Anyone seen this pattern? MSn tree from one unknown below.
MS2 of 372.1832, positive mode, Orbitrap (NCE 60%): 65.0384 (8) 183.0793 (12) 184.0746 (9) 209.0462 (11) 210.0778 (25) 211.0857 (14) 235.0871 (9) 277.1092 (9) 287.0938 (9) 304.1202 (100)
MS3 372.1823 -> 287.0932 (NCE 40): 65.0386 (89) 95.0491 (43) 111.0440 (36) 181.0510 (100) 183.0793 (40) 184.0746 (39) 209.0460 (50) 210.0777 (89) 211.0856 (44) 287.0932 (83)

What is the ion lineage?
C22H22N5O+ -(C5H11N)-> C17H11N4O+
{"adduct": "[M+H]+", "formula": "C22H21N5O", "smiles": "Nc1ncnc2c1c(-c1ccc(Oc3ccccc3)cc1)nn2C1CCCC1"}
